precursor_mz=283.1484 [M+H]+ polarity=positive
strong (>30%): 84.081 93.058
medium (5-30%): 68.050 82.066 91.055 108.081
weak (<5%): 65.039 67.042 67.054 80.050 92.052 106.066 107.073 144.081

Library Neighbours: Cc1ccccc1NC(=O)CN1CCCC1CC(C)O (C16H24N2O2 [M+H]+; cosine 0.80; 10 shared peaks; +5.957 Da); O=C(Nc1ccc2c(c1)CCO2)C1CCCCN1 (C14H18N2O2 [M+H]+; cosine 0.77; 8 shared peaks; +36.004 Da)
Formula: C14H22N2O2S
Fragments: 108.081 C7H10N+, 106.066 C7H8N+, 93.058 C6H7N+, 91.055 C7H7+, 84.081 C5H10N+, 82.066 C5H8N+, 80.050 C5H6N+, 68.050 C4H6N+
Smiles: CCS(=O)(=O)N1CCC(Nc2ccc(C)cc2)CC1
Instrument: Bruker timsTOF Pro 2
Collision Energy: 60 eV
Ccs: 162.9
